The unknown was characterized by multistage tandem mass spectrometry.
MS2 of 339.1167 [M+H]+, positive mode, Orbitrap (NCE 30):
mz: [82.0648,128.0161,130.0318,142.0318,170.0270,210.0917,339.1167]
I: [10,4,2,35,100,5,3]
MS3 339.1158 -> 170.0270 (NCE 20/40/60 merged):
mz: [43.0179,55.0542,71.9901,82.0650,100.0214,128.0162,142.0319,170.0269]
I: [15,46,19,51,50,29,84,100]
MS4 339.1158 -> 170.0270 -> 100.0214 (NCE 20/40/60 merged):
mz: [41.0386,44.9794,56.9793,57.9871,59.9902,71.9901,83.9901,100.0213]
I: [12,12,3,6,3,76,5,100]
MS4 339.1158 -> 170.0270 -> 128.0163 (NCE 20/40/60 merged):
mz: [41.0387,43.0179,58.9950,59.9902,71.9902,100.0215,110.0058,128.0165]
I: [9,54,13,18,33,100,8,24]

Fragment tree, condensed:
C19H19N2O2S+ -(C12H11N)-> C7H8NO2S+ -(C3H2O2)-> C4H6NS+
C19H19N2O2S+ -(C12H11N)-> C7H8NO2S+ -(C2H2O)-> C5H6NOS+
{"formula": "C19H18N2O2S", "name": "2-[(4,5-dimethyl-1,3-oxazol-2-yl)sulfanyl]-N,N-diphenylacetamide", "smiles": "Cc1nc(SCC(=O)N(c2ccccc2)c2ccccc2)oc1C"}
